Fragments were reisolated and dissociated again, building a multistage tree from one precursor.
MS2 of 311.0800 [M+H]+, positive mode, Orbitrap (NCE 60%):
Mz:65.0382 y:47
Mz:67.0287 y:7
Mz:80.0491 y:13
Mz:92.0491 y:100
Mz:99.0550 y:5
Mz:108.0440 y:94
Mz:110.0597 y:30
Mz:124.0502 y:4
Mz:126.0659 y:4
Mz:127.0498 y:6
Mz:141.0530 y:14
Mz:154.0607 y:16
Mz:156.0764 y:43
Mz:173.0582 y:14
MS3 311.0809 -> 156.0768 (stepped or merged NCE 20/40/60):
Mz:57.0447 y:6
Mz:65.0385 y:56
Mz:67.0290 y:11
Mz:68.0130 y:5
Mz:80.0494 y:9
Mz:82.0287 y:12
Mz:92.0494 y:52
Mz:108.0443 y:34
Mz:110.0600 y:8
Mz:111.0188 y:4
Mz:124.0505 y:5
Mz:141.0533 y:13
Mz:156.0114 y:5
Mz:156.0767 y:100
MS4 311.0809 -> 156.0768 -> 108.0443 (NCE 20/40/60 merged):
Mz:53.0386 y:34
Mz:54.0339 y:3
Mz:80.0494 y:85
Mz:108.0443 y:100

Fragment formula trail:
C12H15N4O4S+ -(C6H5NO2S)-> C6H10N3O2+ -(H4N2O)-> C6H6NO+
Q: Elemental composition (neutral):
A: C12H14N4O4S
Q: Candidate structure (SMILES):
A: n1c(NS(=O)(=O)c2ccc(N)cc2)cc(OC)nc1OC
Q: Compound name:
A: sulfadimethoxine
